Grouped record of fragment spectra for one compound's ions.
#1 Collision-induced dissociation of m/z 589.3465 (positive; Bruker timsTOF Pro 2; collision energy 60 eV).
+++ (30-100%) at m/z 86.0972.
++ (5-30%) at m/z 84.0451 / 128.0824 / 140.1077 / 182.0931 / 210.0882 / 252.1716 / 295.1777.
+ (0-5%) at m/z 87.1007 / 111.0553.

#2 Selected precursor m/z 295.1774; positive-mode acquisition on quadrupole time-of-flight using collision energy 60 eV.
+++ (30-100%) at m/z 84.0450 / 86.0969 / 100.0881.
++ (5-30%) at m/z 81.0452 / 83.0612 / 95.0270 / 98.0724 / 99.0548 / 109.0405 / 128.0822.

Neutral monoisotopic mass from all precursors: 294.1696 from 589.3465 as [2M+H]+, 294.1701 from 295.1774 as [M+H]+.
{"formula": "C14H22N4O3", "fragments": "from the [M+H]+ precursor, 100.0881 C4H10N3+; 98.0724 C4H8N3+; 86.0969 C5H12N+; 84.0450 C4H6NO+; 83.0612 C4H7N2+", "smiles": "CC(C)CN1CC(C(=O)NCC(C)c2ncon2)CC1=O"}
